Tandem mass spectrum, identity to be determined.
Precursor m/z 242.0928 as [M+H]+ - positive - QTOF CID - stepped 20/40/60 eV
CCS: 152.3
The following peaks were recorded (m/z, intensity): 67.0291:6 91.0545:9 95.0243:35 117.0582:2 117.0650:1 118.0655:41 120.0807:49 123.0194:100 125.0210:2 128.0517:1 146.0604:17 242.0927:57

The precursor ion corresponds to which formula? C13H12N3O2+
Can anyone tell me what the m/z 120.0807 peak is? C8H10N+
State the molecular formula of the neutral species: C13H11N3O2
Elucidated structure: c1cc(C(=O)N2CCc3ccccc32)n[nH]c1=O
What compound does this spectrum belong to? 6-(2,3-dihydro-1H-indole-1-carbonyl)-2,3-dihydropyridazin-3-one
